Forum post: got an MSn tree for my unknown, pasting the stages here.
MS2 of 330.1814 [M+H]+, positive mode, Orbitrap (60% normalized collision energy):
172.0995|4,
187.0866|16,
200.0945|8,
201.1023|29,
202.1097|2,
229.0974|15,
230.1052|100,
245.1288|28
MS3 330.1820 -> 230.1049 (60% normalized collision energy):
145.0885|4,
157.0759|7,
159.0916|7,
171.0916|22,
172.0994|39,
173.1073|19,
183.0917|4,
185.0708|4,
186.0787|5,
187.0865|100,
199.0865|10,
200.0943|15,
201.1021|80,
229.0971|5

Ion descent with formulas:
C18H24N3O3+ -(C5H10NO)-> C13H14N2O2+
Neutral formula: C18H23N3O3
Structure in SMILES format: COc1cc(OC)c2nc(C)c3c(c2c1)CN(C(=O)NC(C)C)C3
